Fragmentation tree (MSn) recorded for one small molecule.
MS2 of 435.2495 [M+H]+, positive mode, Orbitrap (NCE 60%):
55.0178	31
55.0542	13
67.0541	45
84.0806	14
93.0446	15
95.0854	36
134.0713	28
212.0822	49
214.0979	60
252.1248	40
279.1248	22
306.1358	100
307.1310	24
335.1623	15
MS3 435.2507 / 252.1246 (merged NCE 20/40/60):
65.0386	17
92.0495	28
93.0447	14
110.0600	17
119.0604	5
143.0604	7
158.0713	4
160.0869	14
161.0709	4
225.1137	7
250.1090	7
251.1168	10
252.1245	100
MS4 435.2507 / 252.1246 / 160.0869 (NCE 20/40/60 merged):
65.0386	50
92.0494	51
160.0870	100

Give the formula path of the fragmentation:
C24H31N6O2+, minus C10H17NO2 gives C14H14N5+
1. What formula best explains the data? C24H30N6O2
2. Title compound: CDK12-IN-E9
3. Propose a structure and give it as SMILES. C=CC(=O)Nc1cccc(Nc2cc(N3CCCCC3CCO)nc3c(CC)cnn23)c1
